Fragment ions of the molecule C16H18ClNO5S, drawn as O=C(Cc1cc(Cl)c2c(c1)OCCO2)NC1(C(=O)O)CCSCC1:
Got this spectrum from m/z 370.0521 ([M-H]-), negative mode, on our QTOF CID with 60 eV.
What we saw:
- small peaks (up to 5%): 70.064 96.047 114.055 134.023
- mid-size peaks (5 to 30%): 82.067
- big peaks (over 30%): 116.054 160.043
Collision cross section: 191.3
